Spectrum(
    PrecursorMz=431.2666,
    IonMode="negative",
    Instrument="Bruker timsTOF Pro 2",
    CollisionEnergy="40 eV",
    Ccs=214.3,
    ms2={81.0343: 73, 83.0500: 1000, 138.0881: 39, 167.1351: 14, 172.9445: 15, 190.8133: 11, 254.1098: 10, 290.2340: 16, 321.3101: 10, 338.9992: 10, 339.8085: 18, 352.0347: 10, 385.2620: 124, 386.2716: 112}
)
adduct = [M+HCOO]-
neutral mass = 386.2682
candidate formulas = C22H34N4O2 (+0.6 ppm), C16H36F2N4O4 (-5.3 ppm), C14H35FN6O5 (+8.0 ppm); 26 CHNOPSFCl formulas within 10 ppm
formula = C22H34N4O2
fragments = 386.2716 C22H34N4O2-, 385.2620 C22H33N4O2-, 83.0500 C5H7O-, 81.0343 C5H5O-
groups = urea, pyridine, piperidine, morpholine
smiles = CC1(C)CN(C(=O)NCC2CCN(c3ccncc3)CC2)CC2(CCCC2)O1
name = 7,7-dimethyl-N-{[1-(pyridin-4-yl)piperidin-4-yl]methyl}-6-oxa-9-azaspiro[4.5]decane-9-carboxamide
